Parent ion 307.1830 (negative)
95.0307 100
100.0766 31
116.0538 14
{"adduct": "[M-H]-", "formula": "C17H25FN2O2", "rdbe": "6", "smiles": "c1cc(F)ccc1C(C)(C)NC(=O)CCCC(=O)NCCC", "instrument": "Bruker timsTOF Pro 2", "collision_energy": "60 eV", "ccs": "175.4"}
